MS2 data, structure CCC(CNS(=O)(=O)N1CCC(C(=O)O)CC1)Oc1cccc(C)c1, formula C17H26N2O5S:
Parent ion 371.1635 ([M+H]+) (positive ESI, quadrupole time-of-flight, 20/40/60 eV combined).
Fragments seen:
strong (>30%): 82.0660 [C5H8N+] 112.0765 [C6H10NO+] 163.0544 164.0385 [C5H10NO3S+] 175.0543 191.0492 192.0349 [C6H10NO4S+] 209.0599 221.0596 245.0960 [C10H17N2O3S+] 263.1067 [C10H19N2O4S+] 371.1639 [C17H27N2O5S+]
